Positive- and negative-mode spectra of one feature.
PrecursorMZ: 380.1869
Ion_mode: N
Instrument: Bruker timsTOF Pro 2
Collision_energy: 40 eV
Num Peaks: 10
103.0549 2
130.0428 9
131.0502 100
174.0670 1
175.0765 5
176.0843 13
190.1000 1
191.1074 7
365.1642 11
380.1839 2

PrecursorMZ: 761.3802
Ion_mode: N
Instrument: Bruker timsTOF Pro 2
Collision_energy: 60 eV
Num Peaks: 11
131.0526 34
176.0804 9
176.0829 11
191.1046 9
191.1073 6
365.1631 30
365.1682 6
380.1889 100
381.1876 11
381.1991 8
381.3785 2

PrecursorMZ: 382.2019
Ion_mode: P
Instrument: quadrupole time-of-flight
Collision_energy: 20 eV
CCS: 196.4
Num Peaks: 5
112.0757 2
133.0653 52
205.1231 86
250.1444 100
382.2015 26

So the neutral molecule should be 381.1942 from 380.1869 as [M-H]-, 381.1937 from 761.3802 as [2M-H]-, 381.1946 from 382.2019 as [M+H]+.
Formula	C23H27NO4
Fragments	from the [2M-H]- precursor, 380.1889 C23H26NO4-; 191.1073 C12H15O2-; 176.0829 C11H12O2-
Name	1-(3,4-dimethoxyphenyl)-N-(4-hydroxy-2,3-dihydro-1H-inden-1-yl)cyclopentane-1-carboxamide
Smiles	COc1ccc(C2(C(=O)NC3CCc4c(O)cccc43)CCCC2)cc1OC
